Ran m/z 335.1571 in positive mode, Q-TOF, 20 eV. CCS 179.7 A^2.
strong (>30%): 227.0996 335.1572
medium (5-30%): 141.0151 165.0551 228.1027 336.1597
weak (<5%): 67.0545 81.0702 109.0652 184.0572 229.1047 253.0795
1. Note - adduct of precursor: [M+H]+
2. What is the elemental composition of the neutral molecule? C18H20F2N2O2
3. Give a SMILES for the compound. O=C(CC1C=CCC1)N1CCN(C(=O)c2ccc(F)cc2F)CC1
4. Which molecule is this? 2-(cyclopent-2-en-1-yl)-1-[4-(2,4-difluorobenzoyl)piperazin-1-yl]ethan-1-one
